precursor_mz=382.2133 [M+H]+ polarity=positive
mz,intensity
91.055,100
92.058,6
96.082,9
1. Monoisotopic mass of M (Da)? 381.2052
2. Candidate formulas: C15H27N9OS (+0.3 ppm), C13H29FN7O3P (+1.8 ppm), C22H27N3O3 (+2.1 ppm), C17H33FNO5P (-5.3 ppm); 51 CHNOPSFCl formulas within 10 ppm
3. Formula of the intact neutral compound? C22H27N3O3
4. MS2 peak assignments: 96.082 C6H10N+, 91.055 C7H7+
5. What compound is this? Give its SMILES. CC1(C(=O)Nc2ccc(OCC(N)=O)cc2)CCN(Cc2ccccc2)CC1
6. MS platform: Bruker timsTOF Pro 2
7. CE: 60 eV
8. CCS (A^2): 209.6
